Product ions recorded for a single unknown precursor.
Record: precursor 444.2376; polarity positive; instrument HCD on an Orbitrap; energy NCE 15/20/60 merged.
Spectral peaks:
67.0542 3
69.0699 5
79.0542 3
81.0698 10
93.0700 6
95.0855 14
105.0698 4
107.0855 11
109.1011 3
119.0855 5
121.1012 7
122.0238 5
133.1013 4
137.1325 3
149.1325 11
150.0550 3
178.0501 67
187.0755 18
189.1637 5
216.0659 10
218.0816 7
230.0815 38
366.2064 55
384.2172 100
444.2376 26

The [M+H]+ assignment implies a neutral mass of 444.2376 - 1.0073 = 443.2303 Da.
47 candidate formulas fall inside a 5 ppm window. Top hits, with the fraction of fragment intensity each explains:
C25H33NO6 -1.0 ppm, 100%
C19H34N5O5P +1.3 ppm, 88%
C16H35FN5O6P -1.3 ppm, 93%
C17H36F2N5O2PS +1.8 ppm, 98%
Candidate C25H33NO6 preferred (-1.0 ppm, RDBE 10); candidates such as C17H36F2N5O2PS achieve the same coverage only with more heteroatom kinds.
Fragment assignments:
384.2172 C23H30NO4+, loss of acetic acid (C2H4O2)
366.2064 C23H28NO3+, loss of C2H6O3
230.0815 C13H12NO3+, loss of C12H22O3
187.0755 C12H11O2+, loss of C13H23NO4
178.0501 C9H8NO3+, loss of C16H26O3
107.0855 C8H11+, loss of C17H23NO6
95.0855 C7H11+, loss of C18H23NO6
Where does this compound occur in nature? Stachybotrys chartarum
Compound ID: Chartarlactam K; molecular formula C25H33NO6; SMILES CC(=O)OC1C(O)CC2(C)C(CCC(C)C23Cc2c(O)cc4c(c2O3)CNC4=O)C1(C)C
